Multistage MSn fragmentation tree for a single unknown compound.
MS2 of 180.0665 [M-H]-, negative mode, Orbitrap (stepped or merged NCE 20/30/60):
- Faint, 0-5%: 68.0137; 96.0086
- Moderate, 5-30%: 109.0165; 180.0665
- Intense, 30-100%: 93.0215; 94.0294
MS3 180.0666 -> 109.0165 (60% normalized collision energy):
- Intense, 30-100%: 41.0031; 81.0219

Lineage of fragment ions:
C9H10NO3- -(C4H7O)-> C5H3NO2-
Formula: C9H11NO3
Smiles: CC(C)Oc1cncc(C(=O)O)c1
Name: 5-Isopropoxynicotinic acid
